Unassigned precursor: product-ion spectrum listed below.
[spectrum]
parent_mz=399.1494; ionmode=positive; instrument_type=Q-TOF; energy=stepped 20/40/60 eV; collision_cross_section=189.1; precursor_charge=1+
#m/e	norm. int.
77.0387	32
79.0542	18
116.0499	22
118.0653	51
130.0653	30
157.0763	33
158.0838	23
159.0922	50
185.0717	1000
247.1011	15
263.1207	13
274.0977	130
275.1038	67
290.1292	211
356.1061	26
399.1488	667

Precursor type [M+H]+; M(neutral) = 399.1494 - 1.0073 = 398.1421 Da.
Of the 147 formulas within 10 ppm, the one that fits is C20H22N4O3S (+2.2 ppm, RDBE 12).
Product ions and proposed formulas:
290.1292 C18H16N3O+, loss of C2H7NO2S
274.0977 C17H12N3O+, loss of C3H11NO2S
185.0717 C11H9N2O+, loss of C9H14N2O2S
159.0922 C10H11N2+, loss of C10H12N2O3S
157.0763 C10H9N2+, loss of C10H14N2O3S
118.0653 C8H8N+, loss of C12H15N3O3S
77.0387 C6H5+, loss of C14H18N4O3S; phenyl
Compound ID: N-[3-(dimethylsulfamoyl)-4-methylphenyl]-5-methyl-1-phenyl-1H-pyrazole-4-carboxamide; molecular formula C20H22N4O3S; SMILES Cc1ccc(NC(=O)c2cnn(-c3ccccc3)c2C)cc1S(=O)(=O)N(C)C
